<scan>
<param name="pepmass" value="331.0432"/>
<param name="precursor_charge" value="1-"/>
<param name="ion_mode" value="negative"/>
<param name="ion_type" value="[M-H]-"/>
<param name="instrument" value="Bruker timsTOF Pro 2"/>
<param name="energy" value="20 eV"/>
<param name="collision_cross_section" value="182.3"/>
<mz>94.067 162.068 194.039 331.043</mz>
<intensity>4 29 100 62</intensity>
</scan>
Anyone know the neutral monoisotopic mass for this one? 332.0499
Identify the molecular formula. C15H13ClN4OS
Lost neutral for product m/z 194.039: C7H4ClN
What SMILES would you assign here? N#CC1(C(=O)Nc2nsc(-c3ccccc3Cl)n2)CCCC1
